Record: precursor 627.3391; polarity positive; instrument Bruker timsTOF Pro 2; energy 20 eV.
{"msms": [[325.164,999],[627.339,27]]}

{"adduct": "[2M+Na]+", "neutral_mass": "302.1743", "formula": "C16H22N4O2", "precursor_ion": "C32H44N8NaO4+", "fragments": "325.164 C16H22N4NaO2+"}
